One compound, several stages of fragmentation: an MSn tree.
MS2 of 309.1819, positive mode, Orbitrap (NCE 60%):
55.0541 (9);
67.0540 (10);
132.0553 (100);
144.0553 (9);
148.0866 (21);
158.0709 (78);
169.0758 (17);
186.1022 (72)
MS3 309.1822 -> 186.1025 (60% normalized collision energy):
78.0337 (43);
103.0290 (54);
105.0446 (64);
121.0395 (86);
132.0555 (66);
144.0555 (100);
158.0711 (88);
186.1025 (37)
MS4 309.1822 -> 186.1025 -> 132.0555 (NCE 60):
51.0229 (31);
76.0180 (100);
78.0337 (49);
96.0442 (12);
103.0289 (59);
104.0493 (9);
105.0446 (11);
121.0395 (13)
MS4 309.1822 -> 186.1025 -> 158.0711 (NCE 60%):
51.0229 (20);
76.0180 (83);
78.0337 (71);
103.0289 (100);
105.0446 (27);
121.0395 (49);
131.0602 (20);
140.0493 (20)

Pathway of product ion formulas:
C17H21N6+ -(C6H9N3)-> C11H12N3+ -(C4H6)-> C7H6N3+
C17H21N6+ -(C6H9N3)-> C11H12N3+ -(C2H4)-> C9H8N3+
{"adduct": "[M+H]+", "formula": "C17H20N6", "smiles": "c1(C)cnc(N(C)C2CCCN(c3ncccc3C#N)C2)nc1"}
